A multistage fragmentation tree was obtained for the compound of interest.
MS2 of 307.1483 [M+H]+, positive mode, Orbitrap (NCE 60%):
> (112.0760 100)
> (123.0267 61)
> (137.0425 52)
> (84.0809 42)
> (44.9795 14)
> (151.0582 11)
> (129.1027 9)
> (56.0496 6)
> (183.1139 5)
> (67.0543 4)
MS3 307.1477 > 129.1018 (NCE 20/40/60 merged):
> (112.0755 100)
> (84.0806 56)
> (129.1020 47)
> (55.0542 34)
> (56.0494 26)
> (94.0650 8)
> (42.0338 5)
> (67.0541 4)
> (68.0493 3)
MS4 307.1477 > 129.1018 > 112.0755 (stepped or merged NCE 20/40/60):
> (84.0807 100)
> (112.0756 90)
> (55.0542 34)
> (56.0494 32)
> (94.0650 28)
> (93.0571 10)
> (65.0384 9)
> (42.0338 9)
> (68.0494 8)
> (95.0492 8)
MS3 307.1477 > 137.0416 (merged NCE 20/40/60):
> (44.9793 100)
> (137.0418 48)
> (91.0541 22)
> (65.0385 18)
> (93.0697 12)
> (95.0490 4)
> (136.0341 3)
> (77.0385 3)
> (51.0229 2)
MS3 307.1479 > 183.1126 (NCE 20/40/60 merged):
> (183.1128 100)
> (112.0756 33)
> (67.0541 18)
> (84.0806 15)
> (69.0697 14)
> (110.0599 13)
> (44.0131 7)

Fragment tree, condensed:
C16H23N2O2S+ -(C10H10OS)-> C6H13N2O+ -(H3N)-> C6H10NO+
C16H23N2O2S+ -(C8H14N2O2)-> C8H9S+
C16H23N2O2S+ -(C7H8S)-> C9H15N2O2+
What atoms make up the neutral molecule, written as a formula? C16H22N2O2S. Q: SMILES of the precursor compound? Cc1ccc(SCCC(=O)N2CCC(C(N)=O)CC2)cc1. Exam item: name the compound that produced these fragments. 1-(3-p-Tolylsulfanyl-propionyl)-piperidine-4-carboxylic acid amide.
